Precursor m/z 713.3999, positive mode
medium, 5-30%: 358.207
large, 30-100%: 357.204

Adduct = [2M+H]+
Formula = C18H24N6O2
Groups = amide, lactam, pyridine, piperazine
Smiles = Cn1nnc2cc(C(=O)N3CCNC(=O)C3CC3CCCCC3)cnc21
Instrument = Bruker timsTOF Pro 2
Collision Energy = 20 eV
Ccs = 265.1
